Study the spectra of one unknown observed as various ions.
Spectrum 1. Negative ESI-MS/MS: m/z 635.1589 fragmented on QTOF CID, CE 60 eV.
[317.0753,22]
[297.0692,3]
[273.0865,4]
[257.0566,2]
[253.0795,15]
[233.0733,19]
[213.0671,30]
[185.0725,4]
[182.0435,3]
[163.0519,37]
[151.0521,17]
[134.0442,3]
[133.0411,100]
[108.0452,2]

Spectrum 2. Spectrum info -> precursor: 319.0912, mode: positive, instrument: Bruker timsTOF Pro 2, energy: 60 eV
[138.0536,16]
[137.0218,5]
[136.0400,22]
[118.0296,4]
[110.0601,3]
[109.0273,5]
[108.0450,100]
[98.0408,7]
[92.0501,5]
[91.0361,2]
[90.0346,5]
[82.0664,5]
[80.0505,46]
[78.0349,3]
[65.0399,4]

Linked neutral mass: 318.0831 from 635.1589 as [2M-H]-; 318.0839 from 319.0912 as [M+H]+
FORMULA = C13H13F3N2O4
FRAGMENTS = from the [2M-H]- precursor, 317.0753 C13H12F3N2O4-; 253.0795 C12H11F2N2O2-; 233.0733 C12H10FN2O2-; 213.0671 C12H9N2O2-; 133.0411 C7H5N2O-
SMILES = Cc1cc(=O)[nH]cc1C(=O)N1CC(C(=O)O)C(C(F)(F)F)C1
